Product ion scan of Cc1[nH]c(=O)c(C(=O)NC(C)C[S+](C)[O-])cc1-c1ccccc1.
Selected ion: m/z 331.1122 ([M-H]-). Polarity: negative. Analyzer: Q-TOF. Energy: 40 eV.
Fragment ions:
tall (> 30 %): [253.0980	184.0766]
medium (5–30 %): [267.1140	227.0825]
short (≤ 5 %): [226.0871	155.0740]
CCS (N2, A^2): 186.3
